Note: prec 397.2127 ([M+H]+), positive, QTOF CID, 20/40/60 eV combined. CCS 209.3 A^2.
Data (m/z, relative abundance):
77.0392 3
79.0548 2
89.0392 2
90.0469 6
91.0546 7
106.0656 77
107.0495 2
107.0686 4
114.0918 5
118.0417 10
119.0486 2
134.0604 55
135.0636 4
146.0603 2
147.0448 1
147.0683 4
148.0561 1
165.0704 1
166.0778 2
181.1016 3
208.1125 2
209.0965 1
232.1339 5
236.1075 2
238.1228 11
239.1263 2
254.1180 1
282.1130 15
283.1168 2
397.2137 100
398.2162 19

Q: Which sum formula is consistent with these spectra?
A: C23H28N2O4
Q: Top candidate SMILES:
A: CC1CN(Cc2ccc(C(=O)NC(Cc3ccccc3)C(=O)O)cc2)CC(C)O1
Q: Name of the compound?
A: (2R)-2-({4-[(2,6-dimethylmorpholin-4-yl)methyl]phenyl}formamido)-3-phenylpropanoic acid
